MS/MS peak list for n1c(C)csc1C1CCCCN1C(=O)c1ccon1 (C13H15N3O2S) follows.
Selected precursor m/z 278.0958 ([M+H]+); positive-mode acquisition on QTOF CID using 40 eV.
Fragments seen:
MZ	rel. int.
96.008	999
100.022	192
110.060	79
112.022	372
126.038	100
137.030	185
138.038	287
139.045	215
150.038	92
151.046	126
152.054	202
164.054	102
165.066	271
166.069	322
179.082	164
209.075	123
